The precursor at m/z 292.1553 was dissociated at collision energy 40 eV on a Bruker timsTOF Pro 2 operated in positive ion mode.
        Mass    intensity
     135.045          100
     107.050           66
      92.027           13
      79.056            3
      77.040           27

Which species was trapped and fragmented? [M+H]+. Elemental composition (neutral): C16H21NO4. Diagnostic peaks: 135.045 = methylenedioxybenzyl or methoxybenzoyl; 77.040 = phenyl. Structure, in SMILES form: CCOC(=O)C1CCN(C(=O)c2cccc(OC)c2)CC1.
